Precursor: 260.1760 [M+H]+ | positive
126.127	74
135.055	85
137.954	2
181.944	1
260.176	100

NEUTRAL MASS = 259.1685
FORMULA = C15H21N3O
FRAGMENTS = 135.055 C7H7N2O+, 126.127 C8H16N+
SMILES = Cc1ccncc1NC(=O)N1CCC2(CCCC2)C1
INSTRUMENT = Orbitrap ID-X
COLLISION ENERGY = 20% (normalized)
